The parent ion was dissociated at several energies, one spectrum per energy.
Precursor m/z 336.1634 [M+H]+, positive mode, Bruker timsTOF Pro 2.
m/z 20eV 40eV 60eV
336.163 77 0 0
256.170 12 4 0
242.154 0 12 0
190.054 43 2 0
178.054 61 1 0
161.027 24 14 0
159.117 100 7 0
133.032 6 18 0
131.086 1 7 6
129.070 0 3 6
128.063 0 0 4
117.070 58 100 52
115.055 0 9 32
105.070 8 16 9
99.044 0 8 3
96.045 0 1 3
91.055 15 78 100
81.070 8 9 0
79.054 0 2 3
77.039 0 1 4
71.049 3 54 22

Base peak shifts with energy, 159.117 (C12H15+) first, then 91.055 (C7H7+) at the top of the ramp.
- Give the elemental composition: C18H25NO3S
- Structure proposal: CC1C(Cc2ccccc2)CCN1C(=O)C1(S(C)(=O)=O)CCC1
